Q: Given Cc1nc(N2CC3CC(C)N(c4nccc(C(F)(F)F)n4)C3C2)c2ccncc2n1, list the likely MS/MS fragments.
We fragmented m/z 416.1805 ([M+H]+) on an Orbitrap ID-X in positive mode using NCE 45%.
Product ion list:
67.0541 , 5 C5H7+
93.0697 , 14 C7H9+
161.0821 , 9 C8H9N4+
164.0430 , 21 C5H5F3N3+
173.0822 , 11 C9H9N4+
176.0430 , 10 C6H5F3N3+
187.0979 , 13 C10H11N4+
190.0586 , 11 C7H7F3N3+
214.0587 , 7 C9H7F3N3+
228.0745 , 8 C10H9F3N3+
256.1057 , 100 C12H13F3N3+
416.1804 , 50 C20H21F3N7+
